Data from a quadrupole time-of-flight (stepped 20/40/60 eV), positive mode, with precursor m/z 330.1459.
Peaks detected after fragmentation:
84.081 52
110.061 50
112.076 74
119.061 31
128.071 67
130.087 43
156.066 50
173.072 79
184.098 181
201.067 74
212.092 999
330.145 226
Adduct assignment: [M+H]+
Give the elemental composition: C17H19N3O4
Label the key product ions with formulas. 201.067 C11H9N2O2+; 184.098 C9H14NO3+; 173.072 C10H9N2O+
Putative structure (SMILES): O=C(O)C1CCN(C(=O)CCc2nc(-c3ccccc3)no2)CC1
Compound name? 1-[3-(3-phenyl-1,2,4-oxadiazol-5-yl)propanoyl]piperidine-4-carboxylic acid
